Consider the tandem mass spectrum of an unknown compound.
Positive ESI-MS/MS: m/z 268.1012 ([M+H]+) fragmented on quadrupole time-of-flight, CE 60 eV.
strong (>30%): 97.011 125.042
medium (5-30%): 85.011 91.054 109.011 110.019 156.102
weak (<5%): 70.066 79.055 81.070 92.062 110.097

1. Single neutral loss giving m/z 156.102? C5H4OS
2. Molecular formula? C13H17NO3S
3. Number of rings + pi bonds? 6
4. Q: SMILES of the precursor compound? CC(C)(C(=O)N1CCC(C(=O)O)C1)c1cccs1
